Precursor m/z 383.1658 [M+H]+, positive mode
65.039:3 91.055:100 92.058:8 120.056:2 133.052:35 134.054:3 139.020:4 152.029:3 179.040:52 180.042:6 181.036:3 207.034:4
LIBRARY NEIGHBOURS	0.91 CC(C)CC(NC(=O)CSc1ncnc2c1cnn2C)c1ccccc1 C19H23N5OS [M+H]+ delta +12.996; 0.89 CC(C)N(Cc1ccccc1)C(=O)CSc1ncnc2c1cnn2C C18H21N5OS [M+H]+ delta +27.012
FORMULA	C19H22N6OS
SMILES	Cn1ncc2c(SCC(=O)NC3CCN(Cc4ccccc4)C3)ncnc21
INSTRUMENT	Bruker timsTOF Pro 2
COLLISION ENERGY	60 eV
CCS	194.9
